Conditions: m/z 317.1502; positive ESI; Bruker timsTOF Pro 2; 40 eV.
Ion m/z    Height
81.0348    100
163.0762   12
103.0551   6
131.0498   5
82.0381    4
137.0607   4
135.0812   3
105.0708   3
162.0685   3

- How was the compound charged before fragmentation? [M+H]+
- Monoisotopic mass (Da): 316.1423
- Identify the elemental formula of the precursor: C17H21N2O4+
- Annotated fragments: 163.0762 C10H11O2+, 137.0607 C8H9O2+, 131.0498 C9H7O+, 103.0551 C8H7+, 81.0348 C5H5O+
- What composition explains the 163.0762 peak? C10H11O2+
- Precursor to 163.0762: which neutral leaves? C7H10N2O2
- Which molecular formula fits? C17H20N2O4
- What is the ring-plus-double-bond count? 9
- Substructures: methoxy; urea; benzene ring; furan
- Give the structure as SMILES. COc1cccc2c1OCC(NC(=O)N(C)Cc1ccco1)C2
